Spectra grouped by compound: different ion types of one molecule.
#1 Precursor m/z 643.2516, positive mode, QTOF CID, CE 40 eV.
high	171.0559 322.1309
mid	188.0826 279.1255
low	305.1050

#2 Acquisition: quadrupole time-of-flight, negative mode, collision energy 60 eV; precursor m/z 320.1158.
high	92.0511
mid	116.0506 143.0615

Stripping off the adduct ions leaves 321.1222 from 643.2516 as [2M+H]+; 321.1231 from 320.1158 as [M-H]-.
Proposed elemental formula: C17H15N5O2
Fragmentation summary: from the [M-H]- precursor, 143.0615 C9H7N2-; 92.0511 C6H6N-
Any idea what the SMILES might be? NC(=O)Nc1ccc(NC(=O)c2ccn(-c3ccccc3)n2)cc1
